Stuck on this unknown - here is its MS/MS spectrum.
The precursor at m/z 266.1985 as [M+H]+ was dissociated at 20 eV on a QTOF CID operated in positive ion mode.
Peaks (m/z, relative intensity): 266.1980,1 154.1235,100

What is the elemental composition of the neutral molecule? C13H23N5O. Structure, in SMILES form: CCCn1nnnc1CN1CCOC2(CCCC2)C1. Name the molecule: 9-[(1-propyl-1H-1,2,3,4-tetrazol-5-yl)methyl]-6-oxa-9-azaspiro[4.5]decane.
